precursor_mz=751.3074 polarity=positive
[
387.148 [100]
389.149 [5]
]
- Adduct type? [2M+Na]+
- State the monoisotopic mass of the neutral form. 364.1587
- Best-fit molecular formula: C22H21FN2O2
- Instrument: Bruker timsTOF Pro 2
- CE: 40 eV
- CCS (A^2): 271.0
